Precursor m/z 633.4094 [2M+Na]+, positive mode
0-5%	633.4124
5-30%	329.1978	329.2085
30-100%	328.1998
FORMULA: C17H27N3O2
RDBE: 6
INSTRUMENT: Bruker timsTOF Pro 2
COLLISION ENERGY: 20/40/60 eV combined
CCS: 274.8
